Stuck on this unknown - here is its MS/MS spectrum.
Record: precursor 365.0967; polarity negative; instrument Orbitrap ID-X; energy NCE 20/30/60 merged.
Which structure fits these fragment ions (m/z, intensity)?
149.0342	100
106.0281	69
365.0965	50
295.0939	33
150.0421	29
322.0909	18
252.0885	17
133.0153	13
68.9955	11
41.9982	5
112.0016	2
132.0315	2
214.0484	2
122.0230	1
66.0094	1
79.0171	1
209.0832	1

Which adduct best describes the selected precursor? [M-H]-. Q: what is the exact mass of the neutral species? 366.1052. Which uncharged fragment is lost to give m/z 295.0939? CHF3. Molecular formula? C15H13F3N6O2. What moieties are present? amide; benzene ring; imidazole; pyrimidine; trifluoromethyl. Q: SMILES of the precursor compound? Nc1nc(OCc2ccc(CNC(=O)C(F)(F)F)cc2)c2[nH]cnc2n1.
